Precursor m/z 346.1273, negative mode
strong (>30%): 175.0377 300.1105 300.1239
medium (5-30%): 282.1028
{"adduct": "[M+HCOO]-", "formula": "C15H18F3NO2", "fragments": "300.1239 C15H17F3NO2-, 175.0377 C8H6F3O-", "groups": "amide; benzene ring; trifluoromethyl", "name": "N-(cyclobutylmethyl)-2-[2-methyl-4-(trifluoromethyl)phenoxy]acetamide", "smiles": "Cc1cc(C(F)(F)F)ccc1OCC(=O)NCC1CCC1", "instrument": "Bruker timsTOF Pro 2", "collision_energy": "20 eV", "ccs": "190.6"}
